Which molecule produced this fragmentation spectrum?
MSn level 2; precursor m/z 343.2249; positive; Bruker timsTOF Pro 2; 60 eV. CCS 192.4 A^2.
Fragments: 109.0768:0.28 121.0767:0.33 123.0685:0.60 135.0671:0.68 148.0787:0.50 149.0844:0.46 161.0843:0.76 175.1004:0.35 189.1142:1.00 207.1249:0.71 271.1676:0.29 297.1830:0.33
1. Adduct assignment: [M+H]+
2. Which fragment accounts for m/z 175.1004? C9H11N4+
3. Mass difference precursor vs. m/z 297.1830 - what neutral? C2H6O
4. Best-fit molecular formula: C18H26N6O
5. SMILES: Cc1n[nH]cc1C1CCN(c2cc(N3CCCC3CO)ncn2)CC1
6. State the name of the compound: (1-{6-[4-(3-methyl-1H-pyrazol-4-yl)piperidin-1-yl]pyrimidin-4-yl}pyrrolidin-2-yl)methanol
